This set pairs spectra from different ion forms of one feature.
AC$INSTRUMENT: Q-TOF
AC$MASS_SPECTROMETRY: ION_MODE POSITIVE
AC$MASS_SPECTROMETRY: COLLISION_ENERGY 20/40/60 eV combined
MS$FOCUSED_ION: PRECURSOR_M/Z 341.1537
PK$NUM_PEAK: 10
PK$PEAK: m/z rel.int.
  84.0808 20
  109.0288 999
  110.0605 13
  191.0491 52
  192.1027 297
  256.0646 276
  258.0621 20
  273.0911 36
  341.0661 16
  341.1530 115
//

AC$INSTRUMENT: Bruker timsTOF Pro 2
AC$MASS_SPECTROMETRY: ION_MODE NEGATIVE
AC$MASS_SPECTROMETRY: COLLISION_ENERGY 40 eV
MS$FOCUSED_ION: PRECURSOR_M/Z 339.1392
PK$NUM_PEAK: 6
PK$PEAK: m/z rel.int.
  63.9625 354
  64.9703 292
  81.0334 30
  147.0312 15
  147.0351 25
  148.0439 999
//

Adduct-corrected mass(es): 340.1464 from 341.1537 as [M+H]+, 340.1465 from 339.1392 as [M-H]-.
Question: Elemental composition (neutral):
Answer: C16H24N2O4S
Question: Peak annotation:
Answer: from the [M-H]- precursor, 148.0439 C5H10NO2S-, 81.0334 C5H5O-, 64.9703 HO2S-, 63.9625 O2S-
Question: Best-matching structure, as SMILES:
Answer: Cc1ccc(C(=O)N2CCCC(S(=O)(=O)NC3CCCC3)C2)o1
